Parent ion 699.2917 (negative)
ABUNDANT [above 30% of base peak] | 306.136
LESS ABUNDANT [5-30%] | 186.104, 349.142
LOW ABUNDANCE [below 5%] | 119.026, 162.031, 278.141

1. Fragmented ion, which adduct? [2M-H]-
2. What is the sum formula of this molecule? C18H18N6O2
3. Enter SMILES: Cc1nn(C)c2nc(C3CC3)cc(C(=O)Nc3cccc(C(N)=O)n3)c12
4. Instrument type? Bruker timsTOF Pro 2
5. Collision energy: 60 eV
6. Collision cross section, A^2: 246.3
